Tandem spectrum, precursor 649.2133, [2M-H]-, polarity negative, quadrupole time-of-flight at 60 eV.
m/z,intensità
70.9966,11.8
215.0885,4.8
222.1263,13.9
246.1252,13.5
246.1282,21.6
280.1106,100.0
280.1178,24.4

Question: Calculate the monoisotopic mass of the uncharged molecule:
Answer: 325.1096
Question: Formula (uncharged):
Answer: C14H19N3O4S
Question: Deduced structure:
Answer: C1(C(=O)Nc2cc(C(=O)O)cs2)CCN(C(=O)N(C)C)CC1
Question: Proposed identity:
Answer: 5-[1-(dimethylcarbamoyl)piperidine-4-amido]thiophene-3-carboxylic acid
